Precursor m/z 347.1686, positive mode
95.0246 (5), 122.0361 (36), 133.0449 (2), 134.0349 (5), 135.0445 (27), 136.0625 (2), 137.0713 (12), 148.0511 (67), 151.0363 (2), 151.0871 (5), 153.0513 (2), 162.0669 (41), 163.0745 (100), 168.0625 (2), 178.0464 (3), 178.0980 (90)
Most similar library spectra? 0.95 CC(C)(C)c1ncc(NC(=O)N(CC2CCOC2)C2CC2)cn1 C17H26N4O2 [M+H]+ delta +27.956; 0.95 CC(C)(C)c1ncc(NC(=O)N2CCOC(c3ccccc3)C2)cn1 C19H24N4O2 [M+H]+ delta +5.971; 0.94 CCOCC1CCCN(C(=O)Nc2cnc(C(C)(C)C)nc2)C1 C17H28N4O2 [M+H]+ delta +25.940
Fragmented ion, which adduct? [M+H]+
Formula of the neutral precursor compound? C18H20F2N4O
Parent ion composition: C18H21F2N4O+
What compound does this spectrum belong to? N-(2-tert-butylpyrimidin-5-yl)-5,8-difluoro-1,2,3,4-tetrahydroisoquinoline-2-carboxamide
Structure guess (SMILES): CC(C)(C)c1ncc(NC(=O)N2CCc3c(F)ccc(F)c3C2)cn1
Instrument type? Bruker timsTOF Pro 2
CE: 60 eV
Collision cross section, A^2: 188.6
